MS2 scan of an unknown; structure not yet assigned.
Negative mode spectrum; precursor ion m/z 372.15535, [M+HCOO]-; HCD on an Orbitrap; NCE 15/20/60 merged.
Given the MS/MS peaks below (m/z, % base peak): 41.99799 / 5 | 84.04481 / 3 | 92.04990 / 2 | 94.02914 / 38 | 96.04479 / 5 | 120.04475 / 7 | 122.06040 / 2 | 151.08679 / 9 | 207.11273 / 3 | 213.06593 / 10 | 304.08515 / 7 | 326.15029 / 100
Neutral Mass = 327.1583
Precursor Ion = C19H22N3O5-
Fragments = 326.15029 C18H20N3O3-; 213.06593 C12H9N2O2-; 94.02914 C5H4NO-
Neutral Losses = CH2O2 (formic acid from the adduct) to 326.15029
Diagnostic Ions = 41.99799 = cyanate
Formula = C18H21N3O3
Rdbe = 10
Groups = amide, tertiary amine, benzene ring, pyridine, morpholine
Name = 1-[2-(MORPHOLIN-4-YL)ETHYL]-6-OXO-N-PHENYL-1,6-DIHYDROPYRIDINE-3-CARBOXAMIDE
Smiles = c1ccc(NC(=O)c2ccc(=O)n(CCN3CCOCC3)c2)cc1
